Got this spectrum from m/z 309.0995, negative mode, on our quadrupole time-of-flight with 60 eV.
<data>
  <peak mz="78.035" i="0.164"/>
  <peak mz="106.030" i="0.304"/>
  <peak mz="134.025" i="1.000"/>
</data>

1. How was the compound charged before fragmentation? [M-H]-
2. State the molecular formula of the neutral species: C16H14N4O3
3. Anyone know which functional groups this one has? amide; benzene ring; pyridine
4. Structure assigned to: N-{4-[(5-methyl-1,3,4-oxadiazol-2-yl)methoxy]phenyl}pyridine-4-carboxamide
5. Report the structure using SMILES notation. Cc1nnc(COc2ccc(NC(=O)c3ccncc3)cc2)o1
